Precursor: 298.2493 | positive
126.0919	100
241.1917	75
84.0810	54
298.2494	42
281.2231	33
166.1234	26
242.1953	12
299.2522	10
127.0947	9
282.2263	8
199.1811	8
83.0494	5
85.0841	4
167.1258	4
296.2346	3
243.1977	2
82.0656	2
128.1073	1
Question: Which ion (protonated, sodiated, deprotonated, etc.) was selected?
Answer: [M+H]+
Question: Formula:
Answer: C16H31N3O2
Question: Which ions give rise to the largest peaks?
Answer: 241.1917 C13H25N2O2+; 126.0919 C7H12NO+; 84.0810 C5H10N+
Question: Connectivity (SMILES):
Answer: CC1CN(CC2CCCN2C(=O)CC(C)(C)N)CC(C)O1
Question: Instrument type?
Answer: Bruker timsTOF Pro 2
Question: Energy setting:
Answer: stepped 20/40/60 eV
Question: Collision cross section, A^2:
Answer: 171.0
